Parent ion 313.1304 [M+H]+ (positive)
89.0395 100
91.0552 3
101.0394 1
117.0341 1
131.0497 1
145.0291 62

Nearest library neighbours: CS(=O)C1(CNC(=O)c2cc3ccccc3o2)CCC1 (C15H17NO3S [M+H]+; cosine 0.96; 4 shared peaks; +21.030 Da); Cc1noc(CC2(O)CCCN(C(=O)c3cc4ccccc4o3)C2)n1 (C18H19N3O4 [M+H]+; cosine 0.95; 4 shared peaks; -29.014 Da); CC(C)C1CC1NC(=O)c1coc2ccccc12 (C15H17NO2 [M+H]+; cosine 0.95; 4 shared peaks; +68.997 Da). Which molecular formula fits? C16H16N4O3. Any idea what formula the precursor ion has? C16H17N4O3+. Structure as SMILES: O=C(c1cc2ccccc2o1)N1CCC(O)(Cn2ccnn2)C1. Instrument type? Bruker timsTOF Pro 2. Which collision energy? 60 eV. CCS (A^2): 172.5.
